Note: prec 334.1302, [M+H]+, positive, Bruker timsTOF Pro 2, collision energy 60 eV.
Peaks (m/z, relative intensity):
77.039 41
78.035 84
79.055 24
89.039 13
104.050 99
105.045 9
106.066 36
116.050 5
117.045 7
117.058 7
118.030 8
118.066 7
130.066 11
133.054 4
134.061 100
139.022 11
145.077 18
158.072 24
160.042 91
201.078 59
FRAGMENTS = 201.078 C10H9N4O+; 160.042 C9H6NO2+; 158.072 C9H8N3+; 134.061 C8H8NO+; 118.030 C7H4NO+; 106.066 C7H8N+; 104.050 C7H6N+; 78.035 C5H4N+
FORMULA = C18H15N5O2
RDBE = 14
GROUPS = amide, pyridine, furan, pyrazole
SMILES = Cc1ccc2oc(C(=O)Nc3cc(C)nn3-c3ccccn3)cc2n1
